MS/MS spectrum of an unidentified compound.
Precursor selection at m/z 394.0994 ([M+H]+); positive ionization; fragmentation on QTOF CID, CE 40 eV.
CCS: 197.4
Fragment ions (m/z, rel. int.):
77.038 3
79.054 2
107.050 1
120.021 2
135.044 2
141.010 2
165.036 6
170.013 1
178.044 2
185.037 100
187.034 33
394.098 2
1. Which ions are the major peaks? 77.038 C6H5+
2. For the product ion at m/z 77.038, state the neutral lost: C12H16ClN3O3S
3. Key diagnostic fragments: 77.038 = phenyl
4. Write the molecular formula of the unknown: C18H20ClN3O3S
5. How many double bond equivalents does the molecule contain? 10
6. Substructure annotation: alcohol, methoxy, benzene ring, thiophene, pyrazole, aryl chloride
7. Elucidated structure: c1(-c2cccs2)cc(NCc2cc(Cl)c(OC)c(OC)c2)n(CCO)n1
